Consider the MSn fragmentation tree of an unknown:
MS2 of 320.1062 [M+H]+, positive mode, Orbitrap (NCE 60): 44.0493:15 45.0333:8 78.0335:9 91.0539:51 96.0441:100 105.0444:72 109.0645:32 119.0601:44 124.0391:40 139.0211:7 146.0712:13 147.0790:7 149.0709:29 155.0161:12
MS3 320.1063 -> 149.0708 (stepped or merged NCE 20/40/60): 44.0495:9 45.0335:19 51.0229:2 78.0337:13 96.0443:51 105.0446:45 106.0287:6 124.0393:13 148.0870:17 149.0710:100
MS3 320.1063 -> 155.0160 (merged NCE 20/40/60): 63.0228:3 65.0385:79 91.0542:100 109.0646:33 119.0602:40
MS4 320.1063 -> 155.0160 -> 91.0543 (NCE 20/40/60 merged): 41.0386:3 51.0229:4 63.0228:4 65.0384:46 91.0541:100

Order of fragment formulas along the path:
C15H18N3O3S+ -(C7H9NO2S)-> C8H9N2O+
C15H18N3O3S+ -(C8H11N3O)-> C7H7O2S+ -(O2S)-> C7H7+
FORMULA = C15H17N3O3S
SMILES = Cc1ccc(S(=O)(=O)NCCNC(=O)c2ccccn2)cc1
